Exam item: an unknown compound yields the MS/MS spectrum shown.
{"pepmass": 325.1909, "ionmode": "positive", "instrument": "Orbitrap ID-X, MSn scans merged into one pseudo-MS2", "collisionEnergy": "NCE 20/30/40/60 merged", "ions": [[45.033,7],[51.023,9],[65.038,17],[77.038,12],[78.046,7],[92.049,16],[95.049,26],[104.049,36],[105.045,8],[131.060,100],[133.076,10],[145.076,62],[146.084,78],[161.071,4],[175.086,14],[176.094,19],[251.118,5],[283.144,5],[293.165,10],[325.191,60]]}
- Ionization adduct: [M+H]+
- Exact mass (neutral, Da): 324.1838
- Do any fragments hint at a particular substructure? 77.038 = phenyl
- Formula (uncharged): C20H24N2O2
- Calc. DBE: 10
- Which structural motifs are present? methoxy, benzene ring, imidazole
- What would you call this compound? 2-[(2-isopropyl-5-methylphenoxy)methyl]-1-(methoxymethyl)-1H-benzimidazole
- SMILES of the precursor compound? COCn1c(COc2cc(C)ccc2C(C)C)nc2ccccc21
